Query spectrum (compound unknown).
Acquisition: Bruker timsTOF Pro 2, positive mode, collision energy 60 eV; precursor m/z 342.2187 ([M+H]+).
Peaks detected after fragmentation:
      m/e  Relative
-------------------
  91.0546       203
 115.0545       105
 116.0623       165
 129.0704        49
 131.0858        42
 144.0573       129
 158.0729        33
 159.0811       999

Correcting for [M+H]+, the parent compound comes out at 342.2187 - 1.0073 = 341.2114 Da.
My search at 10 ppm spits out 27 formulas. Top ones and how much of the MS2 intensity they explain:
C11H29FN7O2P +2.9 ppm, 70%
C20H27N3O2 +3.2 ppm, 100%
C15H28ClN7 +5.7 ppm, 82%
C13H24FN9O +7.7 ppm, 100%
Rather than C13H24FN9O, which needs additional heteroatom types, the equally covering C20H27N3O2 is selected (+3.2 ppm, RDBE 9).
Major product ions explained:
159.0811 C11H11O+, loss of C9H17N3O
131.0858 C10H11+, loss of C10H17N3O2
129.0704 C10H9+, loss of C10H19N3O2
116.0623 C9H8+, loss of C11H20N3O2
115.0545 C9H7+, loss of C11H21N3O2
91.0546 C7H7+, loss of C13H21N3O2
Interpreted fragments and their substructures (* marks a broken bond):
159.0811 *Cc1cc2cc(C)c(C)cc2o1
This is 1-{1-[(5,6-dimethyl-1-benzofuran-2-yl)methyl]piperidin-4-yl}-1,3-diazinan-2-one (C20H27N3O2): Cc1cc2cc(CN3CCC(N4CCCNC4=O)CC3)oc2cc1C
